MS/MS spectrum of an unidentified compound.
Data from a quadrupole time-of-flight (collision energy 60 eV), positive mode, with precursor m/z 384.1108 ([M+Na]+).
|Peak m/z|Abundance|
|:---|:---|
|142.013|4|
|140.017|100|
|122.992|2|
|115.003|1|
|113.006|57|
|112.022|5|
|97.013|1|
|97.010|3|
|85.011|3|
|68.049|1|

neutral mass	361.1209
precursor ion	C16H19N5NaO3S+
fragments	140.017 C6H6NOS+, 113.006 C5H5OS+, 112.022 C5H6NS+, 85.011 C4H5S+
formula	C16H19N5O3S
rdbe	10
groups	amide, tertiary amine, pyrrolidine, thiophene
smiles	NC(=O)c1csc(CN2CCCC2c2nc(C(=O)NC3CC3)no2)c1
